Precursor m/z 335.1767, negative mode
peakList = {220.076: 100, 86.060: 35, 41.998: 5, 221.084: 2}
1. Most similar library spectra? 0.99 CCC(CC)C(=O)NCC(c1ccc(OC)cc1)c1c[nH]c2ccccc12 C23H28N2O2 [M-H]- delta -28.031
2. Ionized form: [M-H]-
3. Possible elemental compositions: C21H24N2O2 (+0.6 ppm), C13H25F5N2O2 (+1.1 ppm), C8H23F3N8O3 (-1.6 ppm), C16H25ClN6 (+3.1 ppm), C19H29O3P (-4.3 ppm); 17 CHNOPSFCl formulas within 5 ppm
4. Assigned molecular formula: C21H24N2O2
5. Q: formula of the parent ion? C21H23N2O2-
6. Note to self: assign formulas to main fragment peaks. 220.076 C15H10NO-, 41.998 CNO-
7. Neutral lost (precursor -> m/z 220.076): C6H13NO
8. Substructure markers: 41.998 = cyanate
9. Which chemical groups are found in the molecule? amide, methoxy, benzene ring, indole
10. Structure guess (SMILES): COc1ccc(C(CNC(=O)C(C)C)c2c[nH]c3ccccc23)cc1
11. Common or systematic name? N-[2-(1H-indol-3-yl)-2-(4-methoxyphenyl)ethyl]-2-methylpropanamide
12. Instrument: Orbitrap ID-X
13. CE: NCE 45
